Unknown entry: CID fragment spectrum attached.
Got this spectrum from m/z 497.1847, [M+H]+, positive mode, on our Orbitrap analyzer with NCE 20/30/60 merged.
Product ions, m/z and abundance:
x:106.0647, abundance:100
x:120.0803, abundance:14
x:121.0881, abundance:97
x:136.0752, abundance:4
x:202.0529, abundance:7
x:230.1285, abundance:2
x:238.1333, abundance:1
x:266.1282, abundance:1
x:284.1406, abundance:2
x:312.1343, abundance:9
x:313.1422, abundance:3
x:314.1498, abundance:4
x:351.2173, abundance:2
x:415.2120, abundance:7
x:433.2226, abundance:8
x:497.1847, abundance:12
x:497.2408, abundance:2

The [M+H]+ assignment implies a neutral mass of 497.1847 - 1.0073 = 496.1774 Da.
With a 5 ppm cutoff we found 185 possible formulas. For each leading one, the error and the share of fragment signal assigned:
C15H26F2N10O5S -0.4 ppm, 94%
C20H29ClN8O3S +0.5 ppm, 94%
C22H26F2N4O7 +0.9 ppm, 94%
C14H32F3N8O2PS2 -1.0 ppm, 95%
C25H28N4O5S -1.2 ppm, 99%
The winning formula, C25H28N4O5S, shows a -1.2 ppm deviation and RDBE 14.
Product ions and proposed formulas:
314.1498 C17H20N3O3+, loss of C8H9NO2S
312.1343 C17H18N3O3+, loss of C8H11NO2S
121.0881 C8H11N+, loss of C17H18N3O5S
120.0803 C8H10N+, loss of C17H19N3O5S
106.0647 C7H8N+, loss of C18H21N3O5S
Explained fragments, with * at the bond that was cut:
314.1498 *c1cc(-c2c(CCC)nn3c2NC(=O)CCC3=O)ccc1OC
312.1343 *c1cc(-c2c(CCC)nn3c2NC(=O)CCC3=O)ccc1OC
121.0881 *Nc1ccc(CC)cc1
120.0803 *Nc1ccc(CC)cc1
Best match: CCCc1nn2c(c1-c1ccc(OC)c(S(=O)(=O)Nc3ccc(CC)cc3)c1)NC(=O)CCC2=O [C25H28N4O5S]
